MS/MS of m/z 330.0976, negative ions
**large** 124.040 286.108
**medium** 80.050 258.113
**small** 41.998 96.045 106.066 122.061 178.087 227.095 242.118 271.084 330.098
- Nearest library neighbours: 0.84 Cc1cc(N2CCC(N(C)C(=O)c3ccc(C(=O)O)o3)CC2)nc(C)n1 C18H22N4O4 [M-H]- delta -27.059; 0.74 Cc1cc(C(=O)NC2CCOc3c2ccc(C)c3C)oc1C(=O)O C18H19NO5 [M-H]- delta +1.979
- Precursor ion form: [M-H]-
- Formula: C17H17NO6
- Can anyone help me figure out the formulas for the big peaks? 286.108 C16H16NO4-, 258.113 C15H16NO3-, 124.040 C6H6NO2-, 96.045 C5H6NO-, 80.050 C5H6N-
- In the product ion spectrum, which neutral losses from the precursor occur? CO2 (carbon dioxide) to 286.108
- SMILES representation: c1ccc(OC)c2c1CC(NC(=O)c1cc(C)c(C(=O)O)o1)CO2
- Instrument: Orbitrap ID-X
- Collision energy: NCE 20%
